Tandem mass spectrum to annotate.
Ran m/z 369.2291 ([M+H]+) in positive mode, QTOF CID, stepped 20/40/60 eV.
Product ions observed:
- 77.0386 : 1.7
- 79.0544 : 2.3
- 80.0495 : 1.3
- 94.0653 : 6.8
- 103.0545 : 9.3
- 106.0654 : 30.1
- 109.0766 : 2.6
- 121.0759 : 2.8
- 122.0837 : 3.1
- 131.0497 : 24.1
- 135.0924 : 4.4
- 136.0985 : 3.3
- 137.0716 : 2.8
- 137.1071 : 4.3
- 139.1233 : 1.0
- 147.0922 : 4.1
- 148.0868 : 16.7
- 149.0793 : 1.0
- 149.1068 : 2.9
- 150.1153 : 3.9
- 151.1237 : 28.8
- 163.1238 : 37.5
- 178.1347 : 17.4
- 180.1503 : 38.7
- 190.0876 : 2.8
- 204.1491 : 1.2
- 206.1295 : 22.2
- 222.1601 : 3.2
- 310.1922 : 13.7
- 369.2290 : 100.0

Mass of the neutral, [M+H]+ basis: 369.2291 - 1.0073 = 368.2218 Da
formula_candidates=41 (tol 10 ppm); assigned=C21H28N4O2; error=+1.6 ppm; rdbe=10
Major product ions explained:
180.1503 C10H18N3+, loss of C11H11NO2
163.1238 C10H15N2+, loss of C11H14N2O2
151.1237 C9H15N2+, loss of C12H14N2O2
131.0497 C9H7O+, loss of C12H22N4O
106.0654 C7H8N+, loss of C14H21N3O2
Possible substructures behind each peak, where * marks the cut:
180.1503 *N1CCc2c(nc(C(C)C)n2C)C1
163.1238 *CCc1c(C*)nc(C(C)C)n1C
131.0497 *C(=O)CC(*)c1ccccc1
106.0654 *NC(*)c1ccccc1
The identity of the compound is CC(=O)NC(CC(=O)N1CCc2c(nc(C(C)C)n2C)C1)c1ccccc1, formula C21H28N4O2.
